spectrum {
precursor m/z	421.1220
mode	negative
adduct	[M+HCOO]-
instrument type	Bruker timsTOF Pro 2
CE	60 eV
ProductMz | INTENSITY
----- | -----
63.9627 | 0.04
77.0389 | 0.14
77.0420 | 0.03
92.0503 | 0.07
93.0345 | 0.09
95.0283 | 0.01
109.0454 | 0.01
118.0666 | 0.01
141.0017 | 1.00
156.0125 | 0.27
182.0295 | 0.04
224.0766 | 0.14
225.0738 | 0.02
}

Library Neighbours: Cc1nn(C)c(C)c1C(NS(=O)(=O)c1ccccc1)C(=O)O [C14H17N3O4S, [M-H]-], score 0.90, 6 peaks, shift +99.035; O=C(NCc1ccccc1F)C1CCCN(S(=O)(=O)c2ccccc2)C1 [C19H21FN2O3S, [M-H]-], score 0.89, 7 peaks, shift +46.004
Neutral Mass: 376.1257
Formula: C19H21FN2O3S
Precursor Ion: C20H22FN2O5S-
Name: 1-(benzenesulfonyl)-N-[(3-fluorophenyl)methyl]piperidine-3-carboxamide
Smiles: C1C(C(=O)NCc2cccc(F)c2)CCCN1S(=O)(=O)c1ccccc1
